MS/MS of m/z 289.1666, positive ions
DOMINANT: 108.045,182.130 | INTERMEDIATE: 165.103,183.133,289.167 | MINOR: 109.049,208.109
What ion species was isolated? [M+H]+
Elemental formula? C15H20N4O2
Give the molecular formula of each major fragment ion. 182.130 C9H16N3O+, 165.103 C9H13N2O+, 108.045 C6H6NO+
Calculate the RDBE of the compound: 8
Best-matching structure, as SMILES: Cc1nnc(CC2CCC(NC(=O)c3c[nH]cc3C)C2)o1
Instrument: Bruker timsTOF Pro 2
Which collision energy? 20 eV
CCS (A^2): 165.9
